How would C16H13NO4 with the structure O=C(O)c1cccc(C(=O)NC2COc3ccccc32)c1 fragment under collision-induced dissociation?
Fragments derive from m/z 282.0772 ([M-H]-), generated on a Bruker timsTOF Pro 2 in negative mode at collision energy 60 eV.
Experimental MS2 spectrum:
Abundant [> 30 %] at m/z 93.035 [C6H5O-]; 107.051 [C7H7O-]; 118.029 [C7H4NO-].
Less abundant [5–30 %] at m/z 94.050; 102.034 [C7H4N-]; 117.035 [C8H5O-]; 119.048; 120.047 [C7H6NO-]; 133.028 [C8H5O2-]; 134.060 [C8H8NO-].
Low abundance [≤ 5 %] at m/z 90.035 [C6H4N-]; 116.047; 193.069; 194.077.
